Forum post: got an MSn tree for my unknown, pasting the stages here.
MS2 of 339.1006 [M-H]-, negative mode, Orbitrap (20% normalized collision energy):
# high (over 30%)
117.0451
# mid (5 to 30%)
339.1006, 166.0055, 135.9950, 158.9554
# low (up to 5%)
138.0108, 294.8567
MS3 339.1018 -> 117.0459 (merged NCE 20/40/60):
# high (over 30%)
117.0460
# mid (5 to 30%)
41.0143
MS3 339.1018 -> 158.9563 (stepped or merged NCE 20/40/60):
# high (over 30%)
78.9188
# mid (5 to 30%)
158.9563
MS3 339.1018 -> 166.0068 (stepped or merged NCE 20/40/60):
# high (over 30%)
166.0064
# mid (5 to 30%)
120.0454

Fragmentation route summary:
C18H16ClN4O- -(C11H11ClN2O)-> C7H5N2-
C18H16ClN4O- -(C10H11N3)-> C8H5ClNO-
Question: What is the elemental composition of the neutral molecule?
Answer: C18H17ClN4O
Question: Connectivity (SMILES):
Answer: O=C(NCc1ccc(Cl)cc1)N1CC(n2cnc3ccccc32)C1
